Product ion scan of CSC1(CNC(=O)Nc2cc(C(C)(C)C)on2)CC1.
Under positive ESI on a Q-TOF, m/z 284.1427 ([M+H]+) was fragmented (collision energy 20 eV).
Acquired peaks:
peaks:
- mz: 70.0659
  intensity: 46
- mz: 73.0113
  intensity: 40
- mz: 101.0424
  intensity: 692
- mz: 111.0559
  intensity: 89
- mz: 112.0634
  intensity: 27
- mz: 113.0716
  intensity: 43
- mz: 118.0688
  intensity: 490
- mz: 124.0761
  intensity: 38
- mz: 141.1027
  intensity: 538
- mz: 144.0485
  intensity: 37
- mz: 167.0819
  intensity: 999
- mz: 184.1084
  intensity: 463
- mz: 236.1398
  intensity: 970
- mz: 284.1430
  intensity: 114
CCS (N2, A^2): 172.9
